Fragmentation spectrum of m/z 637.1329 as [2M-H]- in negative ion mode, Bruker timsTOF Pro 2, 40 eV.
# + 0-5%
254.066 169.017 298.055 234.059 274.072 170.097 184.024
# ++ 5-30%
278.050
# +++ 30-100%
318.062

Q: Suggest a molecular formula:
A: C13H15F2NO4S
Q: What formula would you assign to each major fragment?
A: 318.062 C13H14F2NO4S-
Q: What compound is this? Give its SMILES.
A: O=C(O)c1cccc(CNS(=O)(=O)CC2CC(F)(F)C2)c1
